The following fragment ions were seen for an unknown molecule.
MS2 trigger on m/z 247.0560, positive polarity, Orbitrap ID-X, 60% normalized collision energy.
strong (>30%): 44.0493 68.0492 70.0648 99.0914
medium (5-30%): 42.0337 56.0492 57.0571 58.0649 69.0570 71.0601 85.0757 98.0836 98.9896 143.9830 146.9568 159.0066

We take [M+H]+, so the intact neutral weighs 247.0560 - 1.0073 = 246.0487 Da.
For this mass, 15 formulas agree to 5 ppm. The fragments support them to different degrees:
C8H10N2O7 -0.3 ppm, 82%
C6H12F2N2O4S +0.6 ppm, 82%
C5H10F3N4O2P -2.5 ppm, 82%
C9H14N2O2S2 -3.8 ppm, 85%
Looks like C9H14N2O2S2 is the answer: fragments fit, -3.8 ppm, RDBE 4.
Fragment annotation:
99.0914 C5H11N2+, loss of C4H4O2S2
70.0648 C4H8N+, loss of C5H7NO2S2
68.0492 C4H6N+, loss of C5H9NO2S2
58.0649 C3H8N+, loss of C6H7NO2S2
44.0493 C2H6N+, loss of C7H9NO2S2
Rough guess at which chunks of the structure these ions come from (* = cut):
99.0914 *N1CCCNCC1
Spectrum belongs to 1-(THIOPHENE-2-SULFONYL)-1,4-DIAZEPANE (C9H14N2O2S2); structure given as O=S(=O)(c1cccs1)N1CCCNCC1.
